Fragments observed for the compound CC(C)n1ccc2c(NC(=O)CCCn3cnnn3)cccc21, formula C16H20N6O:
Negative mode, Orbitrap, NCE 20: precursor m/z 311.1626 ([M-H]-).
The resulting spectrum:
+ <5%: 41.014
++ 5-30%: 173.107 [C11H13N2-] / 283.156 / 311.164
+++ >30%: 69.020 [CHN4-] / 109.040
